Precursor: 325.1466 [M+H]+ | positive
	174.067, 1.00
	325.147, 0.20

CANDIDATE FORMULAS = C18H17FN4O (+2.1 ppm), C16H22FN2O2P (-3.0 ppm), C13H26ClN2O3P (+7.3 ppm); 44 CHNOPSFCl formulas within 10 ppm
FORMULA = C18H17FN4O
FRAGMENTS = 174.067 C9H8N3O+
SMILES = Cn1ncc(C(=O)N2CC(c3ccccc3F)C2)c1-n1cccc1
NAME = 4-[3-(2-fluorophenyl)azetidine-1-carbonyl]-1-methyl-5-(1H-pyrrol-1-yl)-1H-pyrazole
INSTRUMENT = Bruker timsTOF Pro 2
COLLISION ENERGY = 20 eV
CCS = 174.6
